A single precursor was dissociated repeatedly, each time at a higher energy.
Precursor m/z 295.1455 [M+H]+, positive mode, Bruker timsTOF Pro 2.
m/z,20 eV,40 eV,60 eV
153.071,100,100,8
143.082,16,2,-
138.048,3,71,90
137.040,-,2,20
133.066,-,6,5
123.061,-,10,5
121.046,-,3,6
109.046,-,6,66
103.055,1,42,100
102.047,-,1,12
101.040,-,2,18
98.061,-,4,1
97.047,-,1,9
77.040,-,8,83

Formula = C15H19FN2O3
Name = N-[1-(5-fluoro-2-methoxyphenyl)ethyl]-1-methyl-5-oxopyrrolidine-3-carboxamide
Smiles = COc1ccc(F)cc1C(C)NC(=O)C1CC(=O)N(C)C1
